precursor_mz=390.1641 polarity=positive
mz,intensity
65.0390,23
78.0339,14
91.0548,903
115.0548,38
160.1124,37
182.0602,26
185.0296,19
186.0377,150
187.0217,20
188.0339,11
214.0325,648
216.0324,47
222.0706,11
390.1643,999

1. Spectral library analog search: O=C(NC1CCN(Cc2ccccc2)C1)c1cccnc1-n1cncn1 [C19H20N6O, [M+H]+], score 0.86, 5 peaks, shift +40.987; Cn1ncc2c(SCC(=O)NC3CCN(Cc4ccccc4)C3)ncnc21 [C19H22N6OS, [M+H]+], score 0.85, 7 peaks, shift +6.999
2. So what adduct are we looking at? [M+H]+
3. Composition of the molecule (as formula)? C23H23N3OS
4. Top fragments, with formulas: 214.0325 C12H8NOS+; 186.0377 C11H8NS+; 160.1124 C11H14N+; 115.0548 C9H7+; 91.0548 C7H7+
5. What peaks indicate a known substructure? 91.0548 = benzyl/tropylium
6. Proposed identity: N-(1-benzylpyrrolidin-3-yl)-2-(phenylsulfanyl)pyridine-3-carboxamide
7. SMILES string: O=C(NC1CCN(Cc2ccccc2)C1)c1cccnc1Sc1ccccc1
8. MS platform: Bruker timsTOF Pro 2
9. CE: stepped 20/40/60 eV
10. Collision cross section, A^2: 195.7
